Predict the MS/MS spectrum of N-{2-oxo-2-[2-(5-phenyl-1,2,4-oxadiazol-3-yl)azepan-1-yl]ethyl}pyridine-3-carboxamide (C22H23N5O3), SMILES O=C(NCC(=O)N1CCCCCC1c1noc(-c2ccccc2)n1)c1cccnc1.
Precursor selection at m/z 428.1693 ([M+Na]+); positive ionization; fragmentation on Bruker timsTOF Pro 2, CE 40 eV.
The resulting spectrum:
TALL (>30%): 98.096 [C6H12N+]
MEDIUM (5-30%): 106.030 [C6H4NO+], 169.038 [C8H6N2NaO+], 428.172 [C22H23N5NaO3+]
SHORT (<5%): 135.054 [C7H7N2O+], 282.118, 282.129
Collision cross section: 203.0
